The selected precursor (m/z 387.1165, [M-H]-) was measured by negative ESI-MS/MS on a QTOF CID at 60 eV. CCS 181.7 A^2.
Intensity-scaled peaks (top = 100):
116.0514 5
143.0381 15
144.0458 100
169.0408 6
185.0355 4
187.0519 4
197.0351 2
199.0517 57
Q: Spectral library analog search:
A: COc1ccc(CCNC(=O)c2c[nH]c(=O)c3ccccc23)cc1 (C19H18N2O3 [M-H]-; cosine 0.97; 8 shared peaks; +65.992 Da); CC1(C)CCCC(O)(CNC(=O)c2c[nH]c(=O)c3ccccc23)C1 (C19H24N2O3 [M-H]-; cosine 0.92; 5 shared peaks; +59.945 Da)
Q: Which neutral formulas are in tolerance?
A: C20H24ClF3S (-0.4 ppm), C20H18F2N2O4 (+0.8 ppm), C16H22F5O3P (+2.8 ppm), C23H17FN2O3 (+3.8 ppm), C17H18FN6O2P (+6.4 ppm); 147 CHNOPSFCl formulas within 10 ppm
Q: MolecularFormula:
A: C20H18F2N2O4
Q: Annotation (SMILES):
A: COc1ccc(CCNC(=O)c2c[nH]c(=O)c3ccccc23)cc1OC(F)F
Q: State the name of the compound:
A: N-{2-[3-(difluoromethoxy)-4-methoxyphenyl]ethyl}-1-oxo-1,2-dihydroisoquinoline-4-carboxamide
